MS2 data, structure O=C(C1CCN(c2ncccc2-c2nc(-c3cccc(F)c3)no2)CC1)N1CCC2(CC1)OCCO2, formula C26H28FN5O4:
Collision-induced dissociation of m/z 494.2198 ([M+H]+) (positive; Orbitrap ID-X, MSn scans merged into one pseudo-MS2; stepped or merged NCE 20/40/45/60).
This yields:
strong (>30%): 187.0865 215.0816 351.1252 494.2190
medium (5-30%): 78.0337 83.0488 133.0394 269.0836
